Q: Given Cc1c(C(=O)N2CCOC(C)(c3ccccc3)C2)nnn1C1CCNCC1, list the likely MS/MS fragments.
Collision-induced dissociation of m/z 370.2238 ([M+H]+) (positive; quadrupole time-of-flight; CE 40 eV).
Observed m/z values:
**Dominant, > 30 %** 82.0658, 84.0813, 108.0816, 117.0708, 136.0766, 142.0662, 160.0769, 172.1130
Collision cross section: 195.2
